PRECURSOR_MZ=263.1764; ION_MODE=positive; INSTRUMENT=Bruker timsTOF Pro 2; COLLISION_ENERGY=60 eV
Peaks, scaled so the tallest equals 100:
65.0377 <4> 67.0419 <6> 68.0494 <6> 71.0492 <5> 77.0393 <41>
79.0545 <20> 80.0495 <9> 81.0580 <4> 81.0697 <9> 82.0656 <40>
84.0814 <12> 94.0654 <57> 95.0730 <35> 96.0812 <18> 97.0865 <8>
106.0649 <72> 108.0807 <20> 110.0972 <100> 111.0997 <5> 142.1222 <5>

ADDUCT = [M+H]+
FORMULA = C15H22N2O2
SMILES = COCC1CCCN(CC(=O)Nc2ccccc2)C1
